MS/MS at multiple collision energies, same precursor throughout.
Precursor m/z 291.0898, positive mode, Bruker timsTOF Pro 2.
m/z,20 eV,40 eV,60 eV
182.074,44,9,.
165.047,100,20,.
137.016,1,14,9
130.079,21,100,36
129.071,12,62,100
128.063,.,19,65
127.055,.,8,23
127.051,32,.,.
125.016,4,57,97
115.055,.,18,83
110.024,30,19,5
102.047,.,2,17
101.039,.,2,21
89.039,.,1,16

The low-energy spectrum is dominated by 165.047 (C10H10Cl+), the high-energy spectrum by 129.071 (C10H9+).
Identify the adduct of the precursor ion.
[M+H]+
Formula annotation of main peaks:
182.074 C10H13ClN+, 165.047 C10H10Cl+, 137.016 C8H6Cl+, 130.079 C10H10+, 129.071 C10H9+, 128.063 C10H8+, 127.055 C10H7+, 127.051 C5H7N2O2+
Elemental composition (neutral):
C15H15ClN2O2
Please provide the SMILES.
O=C(Cc1ccon1)NCC1(c2ccccc2Cl)CC1
